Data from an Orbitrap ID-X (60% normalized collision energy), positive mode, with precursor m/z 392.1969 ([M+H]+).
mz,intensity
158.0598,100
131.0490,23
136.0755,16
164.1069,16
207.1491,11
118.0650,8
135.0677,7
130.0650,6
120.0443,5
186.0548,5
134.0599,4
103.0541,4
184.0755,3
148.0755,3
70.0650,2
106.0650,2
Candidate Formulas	C23H25N3O3 (+0.1 ppm), C16H22FN9O2 (+4.0 ppm), C20H32ClF2NS (-4.0 ppm), C22H30ClNO3 (-4.6 ppm), C11H29N5O10 (-4.6 ppm); 38 CHNOPSFCl formulas within 5 ppm
Formula	C23H25N3O3
Precursor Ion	C23H26N3O3+
Fragments	158.0598 C10H8NO+, 136.0755 C8H10NO+, 131.0490 C9H7O+
Groups	amide, aniline nitrogen, benzene ring, pyridine, piperazine
Smiles	CCOc1ccccc1N1CCN(C(=O)Cc2cc3ccccc3c(=O)[nH]2)CC1
